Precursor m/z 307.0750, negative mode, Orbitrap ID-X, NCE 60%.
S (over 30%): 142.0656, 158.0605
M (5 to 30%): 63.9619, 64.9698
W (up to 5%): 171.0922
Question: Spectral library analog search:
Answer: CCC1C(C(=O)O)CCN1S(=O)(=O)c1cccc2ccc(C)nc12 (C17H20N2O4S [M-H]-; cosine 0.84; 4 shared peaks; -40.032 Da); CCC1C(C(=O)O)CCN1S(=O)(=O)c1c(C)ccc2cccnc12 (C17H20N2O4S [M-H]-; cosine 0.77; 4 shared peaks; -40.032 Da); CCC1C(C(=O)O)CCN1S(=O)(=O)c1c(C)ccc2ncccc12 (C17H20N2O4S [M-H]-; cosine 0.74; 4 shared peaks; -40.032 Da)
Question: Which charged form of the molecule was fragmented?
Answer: [M-H]-
Question: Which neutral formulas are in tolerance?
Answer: C11H14F2N2O6 (+0.9 ppm), C14H16N2O4S (-2.6 ppm), C15H17O5P (+3.0 ppm), C12H10F2N6O2 (-3.4 ppm); 32 CHNOPSFCl formulas within 5 ppm
Question: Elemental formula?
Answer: C14H16N2O4S
Question: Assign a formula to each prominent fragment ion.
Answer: 142.0656 C10H8N-; 64.9698 HO2S-; 63.9619 O2S-
Question: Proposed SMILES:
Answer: Cc1cc(S(=O)(=O)N(C)C(C)C(=O)O)c2ncccc2c1
